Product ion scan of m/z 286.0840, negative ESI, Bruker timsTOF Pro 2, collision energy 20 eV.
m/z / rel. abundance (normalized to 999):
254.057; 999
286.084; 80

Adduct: [M-H]-
Candidate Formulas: C8H19Cl2N5O2 (-1.1 ppm), C14H13N3O4 (+2.3 ppm), C12H15F2N3OS (+3.1 ppm), C9H14ClN7O2 (+5.3 ppm); 35 CHNOPSFCl formulas within 10 ppm
Formula: C14H13N3O4
Precursor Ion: C14H12N3O4-
Fragments: 254.057 C13H8N3O3-
Groups: ester; amide; methoxy; benzene ring; pyrazole
Smiles: COC(=O)c1n[nH]cc1NC(=O)c1ccc2c(c1)CCO2
